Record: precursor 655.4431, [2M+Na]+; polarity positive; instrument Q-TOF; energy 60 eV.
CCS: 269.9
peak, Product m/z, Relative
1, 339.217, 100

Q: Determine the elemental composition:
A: C18H28N4O
